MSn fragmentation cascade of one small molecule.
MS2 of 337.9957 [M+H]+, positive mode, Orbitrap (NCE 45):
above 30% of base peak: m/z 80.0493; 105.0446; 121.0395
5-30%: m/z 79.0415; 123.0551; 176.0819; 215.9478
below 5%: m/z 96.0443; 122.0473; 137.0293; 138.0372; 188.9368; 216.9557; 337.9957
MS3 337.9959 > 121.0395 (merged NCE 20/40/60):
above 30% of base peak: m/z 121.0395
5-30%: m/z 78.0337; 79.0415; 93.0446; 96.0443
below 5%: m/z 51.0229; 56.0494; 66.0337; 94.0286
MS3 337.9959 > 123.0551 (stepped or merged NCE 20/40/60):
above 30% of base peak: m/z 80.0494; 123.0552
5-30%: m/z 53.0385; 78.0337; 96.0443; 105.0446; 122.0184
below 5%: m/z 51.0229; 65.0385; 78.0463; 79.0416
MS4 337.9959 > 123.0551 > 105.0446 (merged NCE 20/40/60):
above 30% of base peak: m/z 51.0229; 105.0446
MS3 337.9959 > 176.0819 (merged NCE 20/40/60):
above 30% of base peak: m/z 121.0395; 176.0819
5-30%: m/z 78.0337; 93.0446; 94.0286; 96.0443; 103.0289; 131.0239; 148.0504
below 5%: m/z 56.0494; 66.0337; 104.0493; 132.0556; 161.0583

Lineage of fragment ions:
C13H13BrN3OS+ -(C7H8BrNS)-> C6H5N2O+
C13H13BrN3OS+ -(C7H6BrNS)-> C6H7N2O+ -(H2O)-> C6H5N2+
C13H13BrN3OS+ -(C4H3BrS)-> C9H10N3O+
From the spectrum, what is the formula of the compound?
C13H12BrN3OS
Any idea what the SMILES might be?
CCC(=NNC(=O)c1cccnc1)c1ccc(Br)s1
